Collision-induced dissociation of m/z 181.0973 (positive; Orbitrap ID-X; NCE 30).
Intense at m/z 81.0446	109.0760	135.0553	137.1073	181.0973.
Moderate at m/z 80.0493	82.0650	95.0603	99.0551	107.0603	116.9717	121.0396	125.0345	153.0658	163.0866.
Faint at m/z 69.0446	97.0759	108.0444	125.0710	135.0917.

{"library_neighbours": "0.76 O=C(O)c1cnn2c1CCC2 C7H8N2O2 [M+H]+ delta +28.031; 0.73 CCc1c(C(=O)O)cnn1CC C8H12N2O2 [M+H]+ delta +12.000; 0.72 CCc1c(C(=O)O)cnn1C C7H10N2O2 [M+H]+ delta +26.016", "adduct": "[M+H]+", "neutral_mass": "180.0899", "candidate_formulas": "C9H12N2O2 (+0.8 ppm)", "formula": "C9H12N2O2", "rdbe": "5", "groups": "carboxylic acid, pyrazole", "name": "5-cyclopropyl-1-ethyl-1H-pyrazole-4-carboxylic acid", "smiles": "CCn1ncc(C(=O)O)c1C1CC1"}
